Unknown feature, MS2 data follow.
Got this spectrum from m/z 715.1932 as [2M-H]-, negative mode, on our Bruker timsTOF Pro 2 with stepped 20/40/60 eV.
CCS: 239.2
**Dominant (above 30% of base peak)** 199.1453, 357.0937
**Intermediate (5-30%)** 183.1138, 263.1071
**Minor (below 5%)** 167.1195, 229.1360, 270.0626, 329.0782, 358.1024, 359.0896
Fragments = 357.0937 C12H19F2N2O6S-; 263.1071 C10H19N2O4S-; 199.1453 C10H19N2O2-
Formula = C12H20F2N2O6S
Rdbe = 3
Smiles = COC(C)(C(=O)O)C(=O)NCC1CCN(S(=O)(=O)C(F)F)CC1
